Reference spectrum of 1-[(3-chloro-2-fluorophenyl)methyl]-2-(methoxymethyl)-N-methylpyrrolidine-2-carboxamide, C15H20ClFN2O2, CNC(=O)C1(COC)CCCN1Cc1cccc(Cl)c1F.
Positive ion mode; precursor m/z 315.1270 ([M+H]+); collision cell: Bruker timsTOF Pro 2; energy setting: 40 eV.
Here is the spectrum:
143.0066 / 100 C7H5ClF+
224.0639 / 3 C12H12ClFN+
256.0904 / 35 C13H16ClFNO+
Ion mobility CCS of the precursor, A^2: 169.5
